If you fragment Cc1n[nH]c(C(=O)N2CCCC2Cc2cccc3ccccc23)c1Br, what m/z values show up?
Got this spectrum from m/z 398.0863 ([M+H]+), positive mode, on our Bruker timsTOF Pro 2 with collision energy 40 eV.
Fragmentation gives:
above 30% of base peak: [186.951 [C5H4BrN2O+] 141.070 [C11H9+]]
5-30%: [215.977 [C6H7BrN3O+] 212.144 [C15H18N+] 195.117 [C15H15+] 167.086 [C13H11+] 153.071 [C12H9+] 70.065 [C4H8N+]]
below 5%: [180.094 [C14H12+] 165.071 [C13H9+]]
Ion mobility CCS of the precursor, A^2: 170.5
